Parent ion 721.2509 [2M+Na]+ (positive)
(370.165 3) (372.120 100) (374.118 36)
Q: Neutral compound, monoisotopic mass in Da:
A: 349.1306
Q: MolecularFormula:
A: C16H20ClN5O2
Q: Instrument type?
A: Bruker timsTOF Pro 2
Q: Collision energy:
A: stepped 20/40/60 eV
Q: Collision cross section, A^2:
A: 265.9
